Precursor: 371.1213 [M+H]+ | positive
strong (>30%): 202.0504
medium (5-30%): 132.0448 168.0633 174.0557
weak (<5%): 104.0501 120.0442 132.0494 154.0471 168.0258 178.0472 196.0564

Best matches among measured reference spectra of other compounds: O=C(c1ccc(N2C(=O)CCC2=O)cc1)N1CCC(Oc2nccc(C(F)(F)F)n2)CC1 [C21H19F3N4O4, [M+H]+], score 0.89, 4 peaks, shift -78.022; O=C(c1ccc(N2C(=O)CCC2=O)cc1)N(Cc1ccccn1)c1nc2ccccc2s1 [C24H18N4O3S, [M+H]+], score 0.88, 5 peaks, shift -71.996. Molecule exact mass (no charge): 370.1129. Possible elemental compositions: C15H19F5N2OS (+0.5 ppm), C20H16F2N2O3 (+3.0 ppm), C11H22ClF3N2O6 (+5.9 ppm), C16H23N2O4PS (+6.5 ppm), C9H22ClF3N6O2S (-6.8 ppm); 123 CHNOPSFCl formulas within 10 ppm. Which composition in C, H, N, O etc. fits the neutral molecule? C20H16F2N2O3. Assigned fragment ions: 202.0504 C11H8NO3+; 196.0564 C10H8F2NO+; 178.0472 C10H6F2N+; 168.0633 C9H8F2N+; 168.0258 C8H4F2NO+; 154.0471 C8H6F2N+; 132.0448 C8H6NO+. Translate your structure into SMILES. O=C(c1ccc(N2C(=O)CCC2=O)cc1)N1CCCc2cc(F)cc(F)c21. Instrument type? Bruker timsTOF Pro 2. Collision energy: 40 eV. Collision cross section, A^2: 184.8.
